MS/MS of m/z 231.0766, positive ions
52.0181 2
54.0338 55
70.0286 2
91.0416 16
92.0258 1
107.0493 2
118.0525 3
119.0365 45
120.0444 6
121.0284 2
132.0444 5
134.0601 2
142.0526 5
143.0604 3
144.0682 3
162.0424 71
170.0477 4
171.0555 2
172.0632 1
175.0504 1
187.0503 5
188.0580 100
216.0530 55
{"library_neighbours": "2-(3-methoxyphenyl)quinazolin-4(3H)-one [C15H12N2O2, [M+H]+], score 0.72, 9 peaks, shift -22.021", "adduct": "[M+H]+", "neutral_mass": "230.0691", "formula": "C12H10N2O3", "fragments": "216.0530 C11H8N2O3+, 188.0580 C10H8N2O2+, 187.0503 C10H7N2O2+, 170.0477 C10H6N2O+, 144.0682 C9H8N2+, 143.0604 C9H7N2+, 142.0526 C9H6N2+", "smiles": "COc1ccccc1-c1ncc(C(=O)O)cn1", "instrument": "Orbitrap ID-X", "collision_energy": "NCE 60"}
